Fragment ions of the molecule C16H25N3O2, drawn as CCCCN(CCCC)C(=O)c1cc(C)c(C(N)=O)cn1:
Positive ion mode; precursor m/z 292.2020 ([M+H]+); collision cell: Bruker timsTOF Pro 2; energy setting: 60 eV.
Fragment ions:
minor, 0-5%: m/z 90.033 162.066
moderate, 5-30%: m/z 65.039 80.050 117.045 135.055 145.040
major, 30-100%: m/z 92.050
